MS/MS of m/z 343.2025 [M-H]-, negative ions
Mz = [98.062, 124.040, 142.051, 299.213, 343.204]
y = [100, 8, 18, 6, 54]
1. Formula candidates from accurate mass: C18H30F2N2S (0.0 ppm), C20H28N2O3 (-0.6 ppm), C14H29N6O2P (+2.4 ppm); 26 CHNOPSFCl formulas within 10 ppm
2. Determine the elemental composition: C20H28N2O3
3. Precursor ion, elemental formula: C20H27N2O3-
4. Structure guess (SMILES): C(NC(=O)C1CC(C(=O)O)C1)c1ccccc1CN1CCCCC1C
5. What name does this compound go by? (1s,3s)-3-[({2-[(2-methylpiperidin-1-yl)methyl]phenyl}methyl)carbamoyl]cyclobutane-1-carboxylic acid
6. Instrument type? Bruker timsTOF Pro 2
7. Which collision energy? 40 eV
8. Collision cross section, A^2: 187.9
